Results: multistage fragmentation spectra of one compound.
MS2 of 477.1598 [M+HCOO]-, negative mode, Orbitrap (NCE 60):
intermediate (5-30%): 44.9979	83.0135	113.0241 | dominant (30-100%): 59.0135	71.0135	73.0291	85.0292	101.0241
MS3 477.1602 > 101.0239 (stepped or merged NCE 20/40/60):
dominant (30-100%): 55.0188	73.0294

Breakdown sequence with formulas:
C20H29O13- -(C16H24O10)-> C4H5O3-
1. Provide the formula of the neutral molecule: C19H28O11
2. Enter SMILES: OCC1OC(OCC2OC(OCc3ccccc3)C(O)C(O)C2O)C(O)C(O)C1O
3. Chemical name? Benzyl gentiobioside
